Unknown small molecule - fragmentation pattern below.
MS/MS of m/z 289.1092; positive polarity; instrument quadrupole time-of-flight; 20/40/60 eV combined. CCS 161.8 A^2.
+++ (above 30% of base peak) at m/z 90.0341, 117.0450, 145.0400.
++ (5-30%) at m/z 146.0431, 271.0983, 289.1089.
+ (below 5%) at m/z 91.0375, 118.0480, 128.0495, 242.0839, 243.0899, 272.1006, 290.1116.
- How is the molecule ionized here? [M+H]+
- Which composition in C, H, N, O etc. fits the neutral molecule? C17H12N4O
- Structure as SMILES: O=C(Nc1cccc2cccnc12)c1cccc2cn[nH]c12
- Annotated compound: N-(quinolin-8-yl)-1H-indazole-7-carboxamide
